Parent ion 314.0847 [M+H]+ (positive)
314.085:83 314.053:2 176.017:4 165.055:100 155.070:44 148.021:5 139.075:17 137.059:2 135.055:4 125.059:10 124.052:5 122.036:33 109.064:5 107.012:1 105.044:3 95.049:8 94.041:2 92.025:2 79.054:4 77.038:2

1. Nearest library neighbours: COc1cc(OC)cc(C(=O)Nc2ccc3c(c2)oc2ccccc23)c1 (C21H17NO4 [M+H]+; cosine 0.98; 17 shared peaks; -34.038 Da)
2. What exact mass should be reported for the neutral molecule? 313.0773
3. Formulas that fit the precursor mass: C17H15NO3S (+0.5 ppm), C7H11ClF3N9 (-1.2 ppm), C12H22Cl2NO2P (+2.9 ppm); 27 CHNOPSFCl formulas within 5 ppm
4. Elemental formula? C17H15NO3S
5. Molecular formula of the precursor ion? C17H16NO3S+
6. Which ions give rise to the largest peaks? 165.055 C9H9O3+, 139.075 C8H11O2+, 125.059 C7H9O2+, 122.036 C7H6O2+, 95.049 C6H7O+
7. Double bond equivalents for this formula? 11
8. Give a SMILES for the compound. COc1cc(OC)cc(C(=O)Nc2ccc3sccc3c2)c1
9. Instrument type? Orbitrap ID-X
10. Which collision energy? NCE 20/30/60 merged
